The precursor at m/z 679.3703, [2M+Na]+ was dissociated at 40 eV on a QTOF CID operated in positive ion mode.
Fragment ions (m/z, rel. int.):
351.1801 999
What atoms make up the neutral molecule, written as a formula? C18H24N4O2
